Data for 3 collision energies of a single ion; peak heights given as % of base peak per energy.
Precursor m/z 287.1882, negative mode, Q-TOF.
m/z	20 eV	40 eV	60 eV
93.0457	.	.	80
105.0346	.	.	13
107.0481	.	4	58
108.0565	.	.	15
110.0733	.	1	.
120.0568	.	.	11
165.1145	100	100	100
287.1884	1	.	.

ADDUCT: [M-H]-
FRAGMENTS: 165.1145 C8H13N4-; 120.0568 C6H6N3-; 108.0565 C5H6N3-; 105.0346 C7H5O-; 93.0457 C5H5N2-
FORMULA: C16H24N4O
SMILES: CN1CCN(C(=O)CC2=CCCCC2)CC1c1ncc[nH]1
